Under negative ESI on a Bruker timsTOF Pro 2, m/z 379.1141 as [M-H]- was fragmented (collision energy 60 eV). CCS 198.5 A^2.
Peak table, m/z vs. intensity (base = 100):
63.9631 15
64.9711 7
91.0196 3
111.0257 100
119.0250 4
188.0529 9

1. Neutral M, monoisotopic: 380.1206
2. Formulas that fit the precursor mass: C18H21FN2O4S (+2.0 ppm), C9H26FN6O3PS2 (-4.1 ppm), C17H24Cl2F2N2O (-5.3 ppm), C16H27Cl2N2O2P (+7.0 ppm), C15H23ClF2N4OS (-9.3 ppm); 145 CHNOPSFCl formulas within 10 ppm
3. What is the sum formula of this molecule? C18H21FN2O4S
4. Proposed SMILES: O=S(=O)(CCC1CCCO1)NCc1ccc(Oc2cccc(F)c2)nc1
